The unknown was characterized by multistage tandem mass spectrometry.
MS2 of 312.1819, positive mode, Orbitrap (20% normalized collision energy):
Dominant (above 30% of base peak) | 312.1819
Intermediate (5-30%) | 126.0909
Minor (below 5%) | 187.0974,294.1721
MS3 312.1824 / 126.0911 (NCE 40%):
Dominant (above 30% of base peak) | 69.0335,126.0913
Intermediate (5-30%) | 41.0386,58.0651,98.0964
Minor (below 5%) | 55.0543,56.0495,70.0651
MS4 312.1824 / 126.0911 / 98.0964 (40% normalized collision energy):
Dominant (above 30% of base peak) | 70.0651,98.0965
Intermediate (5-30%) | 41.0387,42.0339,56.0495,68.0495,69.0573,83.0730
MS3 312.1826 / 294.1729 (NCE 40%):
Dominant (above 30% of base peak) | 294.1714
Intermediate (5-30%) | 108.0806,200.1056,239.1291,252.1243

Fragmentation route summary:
C17H22N5O+, minus C10H10N4 gives C7H12NO+, minus CO gives C6H12N+
C17H22N5O+, minus H2O gives C17H20N5+
Adduct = [M+H]+
Formula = C17H21N5O
Smiles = Cc1nc(NC(C)CN2CCCC2=O)cc(-c2ccccn2)n1
